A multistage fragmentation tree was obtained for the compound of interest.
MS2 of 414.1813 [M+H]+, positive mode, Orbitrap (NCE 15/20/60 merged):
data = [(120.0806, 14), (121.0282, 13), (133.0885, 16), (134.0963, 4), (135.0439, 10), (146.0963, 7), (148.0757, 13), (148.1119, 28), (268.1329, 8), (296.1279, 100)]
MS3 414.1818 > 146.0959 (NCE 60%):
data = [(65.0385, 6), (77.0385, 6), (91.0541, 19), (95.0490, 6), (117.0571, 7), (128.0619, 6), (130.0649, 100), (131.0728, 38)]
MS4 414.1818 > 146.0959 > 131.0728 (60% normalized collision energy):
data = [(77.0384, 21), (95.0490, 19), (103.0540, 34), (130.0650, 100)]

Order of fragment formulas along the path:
C25H24N3O3+ -(C15H12N2O3)-> C10H12N+ -(CH3)-> C9H9N+
- Formula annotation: C25H23N3O3
- Suggested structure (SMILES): CCc1cccc(C)c1NC(=O)COc1ccccc1C(=O)Nc1ccc(C#N)cc1
